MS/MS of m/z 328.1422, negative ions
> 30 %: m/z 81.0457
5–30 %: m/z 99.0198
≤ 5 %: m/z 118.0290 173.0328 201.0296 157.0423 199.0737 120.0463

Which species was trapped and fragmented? [M-H]-. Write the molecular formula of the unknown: C16H19N5O3. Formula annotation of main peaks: 99.0198 C3H3N2O2-, 81.0457 C4H5N2-. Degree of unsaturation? 10. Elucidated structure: CCn1nc(C)cc1C(=O)Nc1cccc(C(=O)NCC(N)=O)c1. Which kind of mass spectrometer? Bruker timsTOF Pro 2. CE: 60 eV. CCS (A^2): 183.8.
